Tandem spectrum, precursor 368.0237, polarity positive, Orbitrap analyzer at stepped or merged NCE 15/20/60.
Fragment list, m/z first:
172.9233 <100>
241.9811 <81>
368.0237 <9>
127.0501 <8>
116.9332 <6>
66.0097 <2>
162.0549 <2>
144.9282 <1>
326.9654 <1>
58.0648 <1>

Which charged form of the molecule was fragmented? [M+H]+
Which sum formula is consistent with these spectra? C14H14BrN3O4
Annotation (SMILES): COc1nccnc1OC1CCN(C(=O)c2ccc(Br)o2)C1
